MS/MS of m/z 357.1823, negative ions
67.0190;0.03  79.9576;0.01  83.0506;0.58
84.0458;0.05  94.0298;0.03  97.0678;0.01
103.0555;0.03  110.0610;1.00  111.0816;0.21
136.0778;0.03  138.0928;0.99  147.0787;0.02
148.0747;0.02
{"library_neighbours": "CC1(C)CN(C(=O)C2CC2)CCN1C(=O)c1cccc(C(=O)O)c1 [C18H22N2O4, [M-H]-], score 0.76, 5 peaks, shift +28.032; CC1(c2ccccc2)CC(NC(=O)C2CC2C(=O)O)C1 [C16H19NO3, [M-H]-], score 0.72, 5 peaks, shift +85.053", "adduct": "[M-H]-", "candidate_formulas": "C20H26N2O4 (+0.9 ppm), C10H28Cl2N10 (+5.7 ppm), C14H31ClN2O6 (+7.0 ppm); 53 CHNOPSFCl formulas within 10 ppm", "formula": "C20H26N2O4", "fragments": "138.0928 C8H12NO-; 111.0816 C7H11O-; 110.0610 C6H8NO-; 103.0555 C8H7-; 84.0458 C4H6NO-; 83.0506 C5H7O-; 67.0190 C4H3O-", "smiles": "CC1(C)CN(C(=O)C2CC2)CCN1C(=O)CCc1ccc(C(=O)O)cc1", "name": "4-[3-(4-cyclopropanecarbonyl-2,2-dimethylpiperazin-1-yl)-3-oxopropyl]benzoic acid", "instrument": "Bruker timsTOF Pro 2", "collision_energy": "60 eV", "ccs": "194.3"}
